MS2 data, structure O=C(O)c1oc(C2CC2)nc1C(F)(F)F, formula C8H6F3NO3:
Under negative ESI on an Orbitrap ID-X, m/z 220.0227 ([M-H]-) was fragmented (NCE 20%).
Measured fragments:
108.9904 41
126.0358 2
156.0263 5 C7H4F2NO-
176.0326 100 C7H5F3NO-
